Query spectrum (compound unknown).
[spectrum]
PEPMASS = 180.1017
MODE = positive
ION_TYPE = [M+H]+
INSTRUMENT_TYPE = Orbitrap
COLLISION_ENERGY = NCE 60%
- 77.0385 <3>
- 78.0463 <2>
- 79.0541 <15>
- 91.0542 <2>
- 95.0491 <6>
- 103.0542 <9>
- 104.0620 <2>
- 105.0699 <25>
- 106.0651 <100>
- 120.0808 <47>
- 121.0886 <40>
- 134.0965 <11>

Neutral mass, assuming [M+H]+: 180.1017 - 1.0073 = 179.0944 Da.
The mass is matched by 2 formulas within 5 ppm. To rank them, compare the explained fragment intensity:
C10H13NO2 -1.1 ppm, 100%
C5H14ClN5 +3.6 ppm, 0%
A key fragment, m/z 106.0651, matches C7H8N+ derived from C10H13NO2 and has no counterpart in C5H14ClN5.
In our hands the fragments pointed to C10H13NO2: -1.1 ppm, RDBE 5.
Fragment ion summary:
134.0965 C9H12N+, loss of formic acid (or H2O + CO) (CH2O2)
121.0886 C8H11N+, loss of C2H3O2
120.0808 C8H10N+, loss of acetic acid (C2H4O2)
106.0651 C7H8N+, loss of C3H6O2
105.0699 C8H9+, loss of glycine (C2H5NO2)
Structural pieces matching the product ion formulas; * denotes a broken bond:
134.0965 *CNc1c(C)cccc1C
121.0886 *Nc1c(C)cccc1C
120.0808 *Nc1c(C)cccc1C
105.0699 *c1c(C)cccc1C
With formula C10H13NO2, the structure that explains the spectrum is Cc1cccc(C)c1NCC(=O)O.
